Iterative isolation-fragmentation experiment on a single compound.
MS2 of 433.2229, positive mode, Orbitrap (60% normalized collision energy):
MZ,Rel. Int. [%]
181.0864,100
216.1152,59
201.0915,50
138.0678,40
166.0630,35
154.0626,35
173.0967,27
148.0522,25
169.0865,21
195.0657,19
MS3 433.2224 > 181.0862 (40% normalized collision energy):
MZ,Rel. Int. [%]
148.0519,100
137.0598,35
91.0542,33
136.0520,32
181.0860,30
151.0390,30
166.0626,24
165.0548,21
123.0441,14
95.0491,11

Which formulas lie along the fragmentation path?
C24H33O7+ -(C14H20O4)-> C10H13O3+
- Which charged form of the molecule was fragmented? [M+H]+
- What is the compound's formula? C24H32O7
- Annotation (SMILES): c1(OC)c(OC)cc(C2OC(c3cc(OC)c(OC)c(OC)c3)C(C)C2C)cc1OC
- Identity: (2R,3R,4R,5R)-3,4-dimethyl-2,5-bis(3,4,5-trimethoxyphenyl)oxolane
